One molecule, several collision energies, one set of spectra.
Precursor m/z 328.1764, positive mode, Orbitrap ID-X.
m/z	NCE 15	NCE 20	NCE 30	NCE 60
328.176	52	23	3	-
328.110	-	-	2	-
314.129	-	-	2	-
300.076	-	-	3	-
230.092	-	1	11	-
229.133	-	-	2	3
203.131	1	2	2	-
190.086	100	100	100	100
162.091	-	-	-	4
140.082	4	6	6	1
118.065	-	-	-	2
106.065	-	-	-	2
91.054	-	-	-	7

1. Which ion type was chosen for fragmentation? [M+H]+
2. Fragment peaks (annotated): 190.086 C11H12NO2+
3. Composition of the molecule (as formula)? C17H21N5O2
4. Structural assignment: O=C(c1ccc(N2CCOCC2)cc1)N1CC(Cn2ccnn2)C1
